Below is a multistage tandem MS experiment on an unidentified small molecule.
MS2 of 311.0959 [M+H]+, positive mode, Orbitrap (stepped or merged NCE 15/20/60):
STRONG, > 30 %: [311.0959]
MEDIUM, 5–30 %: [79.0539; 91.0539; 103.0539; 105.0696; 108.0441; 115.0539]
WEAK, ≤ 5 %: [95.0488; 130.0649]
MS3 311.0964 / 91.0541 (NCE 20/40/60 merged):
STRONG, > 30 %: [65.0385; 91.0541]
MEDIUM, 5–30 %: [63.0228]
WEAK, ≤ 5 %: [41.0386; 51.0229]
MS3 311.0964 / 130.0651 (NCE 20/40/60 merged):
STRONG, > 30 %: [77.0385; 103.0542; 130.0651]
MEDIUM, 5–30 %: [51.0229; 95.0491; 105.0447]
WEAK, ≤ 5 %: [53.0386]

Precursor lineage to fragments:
C16H15N4OS+, minus C9H8N4OS gives C7H7+
FORMULA	C16H14N4OS
SMILES	Cc1occc1-c1nnc2sc(CCc3ccccc3)nn12
NAME	3-(2-methyl-3-furyl)-6-(2-phenylethyl)[1,2,4]triazolo[3,4-b][1,3,4]thiadiazole
